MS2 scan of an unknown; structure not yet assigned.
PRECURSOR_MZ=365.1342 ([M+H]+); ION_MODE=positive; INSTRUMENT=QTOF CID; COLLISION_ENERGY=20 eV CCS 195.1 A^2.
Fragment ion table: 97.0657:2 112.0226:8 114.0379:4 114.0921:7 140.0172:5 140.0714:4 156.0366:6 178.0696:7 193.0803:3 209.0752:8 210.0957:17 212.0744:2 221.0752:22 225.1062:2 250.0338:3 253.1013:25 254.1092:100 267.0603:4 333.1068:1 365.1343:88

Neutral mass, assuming [M+H]+: 365.1342 - 1.0073 = 364.1269 Da.
Mass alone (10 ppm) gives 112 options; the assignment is C18H21FN2O3S, error +3.4 ppm, RDBE 9.
Taking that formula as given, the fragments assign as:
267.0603 C12H12FN2O2S+, loss of C6H10O
250.0338 C12H9FNO2S+, loss of C6H13NO
114.0921 C6H12NO+, loss of C12H10FNO2S
It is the C18H21FN2O3S compound drawn as COCC(NC(=O)c1sc(COc2ccc(F)cc2)nc1C)C1CC1.
